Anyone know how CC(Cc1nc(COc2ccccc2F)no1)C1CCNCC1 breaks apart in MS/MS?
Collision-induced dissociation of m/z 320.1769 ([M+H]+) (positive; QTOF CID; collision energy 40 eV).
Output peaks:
{"mass_to_charge": [84.0818, 97.0454, 112.1127, 125.0404, 136.1128, 154.1234, 167.0624, 209.1533],
 "RelativeIntensity": [28, 38, 38, 53, 100, 26, 22, 56],
 "ion": ["C5H10N+", "C6H6F+", "C7H14N+", "C7H6FO+", "", "", "C8H8FN2O+", ""]}
